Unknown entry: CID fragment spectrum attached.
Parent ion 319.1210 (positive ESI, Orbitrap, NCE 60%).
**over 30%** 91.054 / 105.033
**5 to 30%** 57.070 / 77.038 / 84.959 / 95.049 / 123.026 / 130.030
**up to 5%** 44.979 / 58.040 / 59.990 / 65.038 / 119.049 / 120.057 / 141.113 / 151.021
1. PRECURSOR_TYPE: [M+H]+
2. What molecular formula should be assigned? C15H18N4O2S
3. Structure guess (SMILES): CC(C)(C)c1nnc(SCC(=O)c2ccccc2)n(N)c1=O
